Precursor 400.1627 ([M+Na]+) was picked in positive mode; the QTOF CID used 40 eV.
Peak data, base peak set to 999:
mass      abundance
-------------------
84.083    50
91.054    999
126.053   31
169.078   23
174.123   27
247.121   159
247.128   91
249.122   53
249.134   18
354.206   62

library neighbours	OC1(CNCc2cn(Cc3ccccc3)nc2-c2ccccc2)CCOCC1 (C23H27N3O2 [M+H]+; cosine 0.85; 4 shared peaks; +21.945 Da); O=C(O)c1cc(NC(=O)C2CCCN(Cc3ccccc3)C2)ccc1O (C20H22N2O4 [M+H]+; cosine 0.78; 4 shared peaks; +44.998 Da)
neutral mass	377.1739
formula	C22H23N3O3
fragments	126.053 C4H9NNaO2+, 91.054 C7H7+, 84.083 C5H10N+
smiles	c1ccccc1Cn1cc(CNCC2(C(=O)O)COC2)c(-c2ccccc2)n1
